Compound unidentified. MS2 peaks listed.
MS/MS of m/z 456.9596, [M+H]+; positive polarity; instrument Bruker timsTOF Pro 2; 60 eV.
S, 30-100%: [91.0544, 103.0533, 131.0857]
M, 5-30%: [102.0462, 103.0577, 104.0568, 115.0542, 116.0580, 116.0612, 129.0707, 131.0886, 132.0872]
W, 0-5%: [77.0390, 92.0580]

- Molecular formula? C17H14BrClN2O4S
- Name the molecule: 5-bromo-7-chloro-2-oxo-N-[(1-phenylcyclopropyl)methyl]-2,3-dihydro-1,3-benzoxazole-6-sulfonamide
- Tentative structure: O=c1[nH]c2cc(Br)c(S(=O)(=O)NCC3(c4ccccc4)CC3)c(Cl)c2o1
